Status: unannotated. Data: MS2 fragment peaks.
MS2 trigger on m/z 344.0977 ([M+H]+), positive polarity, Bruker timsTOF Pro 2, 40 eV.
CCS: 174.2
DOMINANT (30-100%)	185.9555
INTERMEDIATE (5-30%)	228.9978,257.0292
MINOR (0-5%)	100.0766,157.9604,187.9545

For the [M+H]+ case the neutral comes to 344.0977 - 1.0073 = 343.0904 Da.
Elemental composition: C14H22BrN3O2, +2.6 ppm, RDBE 5.
Assign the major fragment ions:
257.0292 C10H14BrN2O+, loss of morpholine (C4H9NO)
228.9978 C8H10BrN2O+, loss of C6H13NO
185.9555 C6H5BrNO+, loss of C8H18N2O
These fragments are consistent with 4-bromo-1-methyl-N-[4-(morpholin-4-yl)butan-2-yl]-1H-pyrrole-2-carboxamide, C14H22BrN3O2 (N(C(=O)c1cc(Br)cn1C)C(C)CCN1CCOCC1).
